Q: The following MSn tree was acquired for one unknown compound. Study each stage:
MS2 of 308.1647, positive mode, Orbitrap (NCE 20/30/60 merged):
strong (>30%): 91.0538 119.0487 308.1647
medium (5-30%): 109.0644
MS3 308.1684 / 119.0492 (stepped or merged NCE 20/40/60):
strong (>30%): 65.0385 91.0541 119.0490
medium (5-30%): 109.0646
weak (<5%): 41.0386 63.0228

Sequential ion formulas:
C20H22NO2+, minus C12H15NO gives C8H7O+
Which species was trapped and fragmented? [M+H]+
Determine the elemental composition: C20H21NO2
What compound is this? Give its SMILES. CC1=CC(C)(C)Nc2ccc(OC(=O)c3cccc(C)c3)cc21
